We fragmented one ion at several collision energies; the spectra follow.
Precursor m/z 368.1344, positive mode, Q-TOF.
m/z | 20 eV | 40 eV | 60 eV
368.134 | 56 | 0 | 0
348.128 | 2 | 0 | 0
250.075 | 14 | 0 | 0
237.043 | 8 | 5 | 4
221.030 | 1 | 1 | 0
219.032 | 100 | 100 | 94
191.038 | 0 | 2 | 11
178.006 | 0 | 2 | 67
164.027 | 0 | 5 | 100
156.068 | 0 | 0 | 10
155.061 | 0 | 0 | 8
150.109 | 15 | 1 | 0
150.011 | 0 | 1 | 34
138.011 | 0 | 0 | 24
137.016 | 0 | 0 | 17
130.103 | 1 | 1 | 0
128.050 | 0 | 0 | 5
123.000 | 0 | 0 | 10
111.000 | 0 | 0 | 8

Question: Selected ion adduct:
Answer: [M+H]+
Question: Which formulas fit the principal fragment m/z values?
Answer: 250.075 C12H13ClN3O+, 219.032 C11H8ClN2O+, 191.038 C10H8ClN2+, 150.109 C7H14F2N+
Question: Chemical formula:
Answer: C18H20ClF2N3O
Question: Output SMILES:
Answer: Cc1[nH]c(-c2cccc(Cl)c2)nc1C(=O)N(C)C1CCC(F)(F)CC1
